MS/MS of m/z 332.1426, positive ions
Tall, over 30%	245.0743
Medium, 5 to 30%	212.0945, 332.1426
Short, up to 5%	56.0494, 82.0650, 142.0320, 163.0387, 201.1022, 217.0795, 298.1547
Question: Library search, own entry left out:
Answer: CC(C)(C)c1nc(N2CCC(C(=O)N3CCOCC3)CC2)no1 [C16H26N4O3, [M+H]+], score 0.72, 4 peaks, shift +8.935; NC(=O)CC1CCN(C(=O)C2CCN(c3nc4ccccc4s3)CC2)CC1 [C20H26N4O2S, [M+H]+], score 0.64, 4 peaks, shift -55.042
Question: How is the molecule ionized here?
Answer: [M+H]+
Question: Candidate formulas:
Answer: C17H21N3O2S (-0.4 ppm), C15H15F2N7 (-1.1 ppm), C14H25ClF3NS (+1.5 ppm), C12H22ClN7S (+2.2 ppm), C14H22FN3O3S (-3.8 ppm); 26 CHNOPSFCl formulas within 5 ppm
Question: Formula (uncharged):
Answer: C17H21N3O2S
Question: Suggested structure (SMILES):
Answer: Cc1c(CC(=S)N2CCOCC2)c(=O)n(-c2ccccc2)n1C
Question: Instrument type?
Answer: Orbitrap ID-X
Question: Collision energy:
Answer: 30% (normalized)
